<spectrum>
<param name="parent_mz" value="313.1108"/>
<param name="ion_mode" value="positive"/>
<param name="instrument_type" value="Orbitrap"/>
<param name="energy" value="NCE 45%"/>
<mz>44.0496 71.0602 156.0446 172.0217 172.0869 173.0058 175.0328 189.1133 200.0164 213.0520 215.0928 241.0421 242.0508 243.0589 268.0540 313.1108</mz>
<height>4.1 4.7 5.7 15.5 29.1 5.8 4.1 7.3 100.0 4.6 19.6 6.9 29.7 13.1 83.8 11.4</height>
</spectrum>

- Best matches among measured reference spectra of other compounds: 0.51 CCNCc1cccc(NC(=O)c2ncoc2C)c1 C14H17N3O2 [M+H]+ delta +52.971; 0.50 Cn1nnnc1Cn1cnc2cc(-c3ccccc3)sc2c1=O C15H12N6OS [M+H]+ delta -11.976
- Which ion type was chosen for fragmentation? [M+H]+
- Determine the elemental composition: C16H16N4OS
- Looking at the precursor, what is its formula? C16H17N4OS+
- Canonical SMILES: Cc1nc2sc(-c3ccccc3)cc2c(=O)n1N=CN(C)C
